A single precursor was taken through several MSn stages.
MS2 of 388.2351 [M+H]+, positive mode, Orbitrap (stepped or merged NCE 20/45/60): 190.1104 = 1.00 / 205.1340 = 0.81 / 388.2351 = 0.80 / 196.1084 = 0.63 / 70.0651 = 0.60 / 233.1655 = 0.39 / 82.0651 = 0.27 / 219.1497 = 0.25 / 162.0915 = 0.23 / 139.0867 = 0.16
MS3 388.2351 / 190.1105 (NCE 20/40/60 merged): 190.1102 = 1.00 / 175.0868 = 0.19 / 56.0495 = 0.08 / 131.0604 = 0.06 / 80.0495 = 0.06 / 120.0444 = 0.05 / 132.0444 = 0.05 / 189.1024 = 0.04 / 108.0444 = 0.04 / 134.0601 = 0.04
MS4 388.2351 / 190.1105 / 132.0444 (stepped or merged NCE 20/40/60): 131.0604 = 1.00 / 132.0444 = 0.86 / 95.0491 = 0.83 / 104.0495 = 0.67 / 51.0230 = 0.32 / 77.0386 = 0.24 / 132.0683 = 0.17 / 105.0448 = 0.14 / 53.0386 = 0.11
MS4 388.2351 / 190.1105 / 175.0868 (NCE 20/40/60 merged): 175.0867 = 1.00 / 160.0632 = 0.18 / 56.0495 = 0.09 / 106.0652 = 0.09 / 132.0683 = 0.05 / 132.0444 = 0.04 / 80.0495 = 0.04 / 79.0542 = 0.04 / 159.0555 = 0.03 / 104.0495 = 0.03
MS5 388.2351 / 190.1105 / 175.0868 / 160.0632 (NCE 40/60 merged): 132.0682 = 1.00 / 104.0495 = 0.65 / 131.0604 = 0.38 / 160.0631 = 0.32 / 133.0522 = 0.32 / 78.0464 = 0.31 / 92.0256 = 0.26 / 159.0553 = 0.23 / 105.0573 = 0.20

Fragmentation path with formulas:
C20H30N5O3+, minus C9H16N3O2 gives C11H14N2O+, minus C3H8N gives C8H6NO+
C20H30N5O3+, minus C9H16N3O2 gives C11H14N2O+, minus CH3 gives C10H11N2O+, minus CH3 gives C9H8N2O+
formula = C20H29N5O3
smiles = COc1ccccc1N1CCN(CCCNc2cc(=O)n(C)c(=O)n2C)CC1
name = urapidil
